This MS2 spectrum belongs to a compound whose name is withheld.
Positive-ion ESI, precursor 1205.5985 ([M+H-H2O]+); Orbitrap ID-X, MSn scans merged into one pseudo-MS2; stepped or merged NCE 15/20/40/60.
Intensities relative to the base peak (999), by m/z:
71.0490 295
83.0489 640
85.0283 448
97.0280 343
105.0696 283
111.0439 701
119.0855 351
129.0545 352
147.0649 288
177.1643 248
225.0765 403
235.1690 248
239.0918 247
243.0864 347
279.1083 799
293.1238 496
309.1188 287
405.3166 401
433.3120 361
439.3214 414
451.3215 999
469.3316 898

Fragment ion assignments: 279.1083 C11H19O8+; 111.0439 C6H7O2+; 83.0489 C5H7O+
Q: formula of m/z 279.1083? C11H19O8+
Anyone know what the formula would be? C58H94O27
RDBE: 12
Give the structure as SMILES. CC1OC(OC2C(O)COC(OC3C(C)OC(OC4C(OC(=O)C56CCC(C)(C)CC5C5=CCC7C8(C)CC(O)C(OC9OC(CO)C(O)C(O)C9O)C(C)(CO)C8C(O)CC7(C)C5(C)CC6)OCC(O)C4O)C(O)C3O)C2O)C(O)C(O)C1O
Compound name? Mi-saponin A
The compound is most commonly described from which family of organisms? Sapotaceae
